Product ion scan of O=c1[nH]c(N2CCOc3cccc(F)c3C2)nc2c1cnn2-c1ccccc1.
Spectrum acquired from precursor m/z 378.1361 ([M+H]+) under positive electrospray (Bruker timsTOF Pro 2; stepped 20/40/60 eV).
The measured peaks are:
strong (>30%): 378.136 254.104
medium (5-30%): 211.062 186.067 183.067 158.072 156.057 129.046 119.061
weak (<5%): 169.041
CCS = 186.3
